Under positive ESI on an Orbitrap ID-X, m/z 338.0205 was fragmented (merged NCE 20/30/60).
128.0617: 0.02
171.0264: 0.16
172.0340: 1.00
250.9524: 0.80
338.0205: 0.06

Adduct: [M+H]+
Formula: C15H16BrNOS
Fragments: 250.9524 C11H8BrS+; 172.0340 C11H8S+; 171.0264 C11H7S+
Groups: tertiary amine; benzene ring; morpholine; thiophene; aryl bromide
Smiles: Brc1cc(CN2CCOCC2)c(-c2ccccc2)s1
